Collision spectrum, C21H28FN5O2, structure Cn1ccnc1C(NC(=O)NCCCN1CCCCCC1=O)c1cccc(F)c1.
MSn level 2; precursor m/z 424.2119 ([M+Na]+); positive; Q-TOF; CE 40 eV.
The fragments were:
[219.111, 999] = C10H16N2NaO2+
[228.093, 246]
[193.135, 192]
[228.089, 173]
[342.158, 158] = C17H22FN3NaO2+
[221.117, 107]
[98.097, 91] = C6H12N+
Ion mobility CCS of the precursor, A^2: 201.6
